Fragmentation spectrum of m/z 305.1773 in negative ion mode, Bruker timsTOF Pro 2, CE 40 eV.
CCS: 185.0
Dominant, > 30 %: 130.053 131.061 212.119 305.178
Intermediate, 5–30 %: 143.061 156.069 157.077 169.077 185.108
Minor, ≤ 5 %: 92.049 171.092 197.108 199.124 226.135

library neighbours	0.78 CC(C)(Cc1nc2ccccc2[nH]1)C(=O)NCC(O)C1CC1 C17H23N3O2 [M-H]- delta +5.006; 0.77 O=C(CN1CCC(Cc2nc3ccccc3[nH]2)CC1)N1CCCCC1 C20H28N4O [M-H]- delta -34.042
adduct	[M-H]-
neutral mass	306.1844
formula	C19H22N4
groups	tertiary amine; benzene ring; pyridine; piperidine; imidazole
smiles	C1CN(Cc2ccncc2)CCC1Cc1nc2ccccc2[nH]1
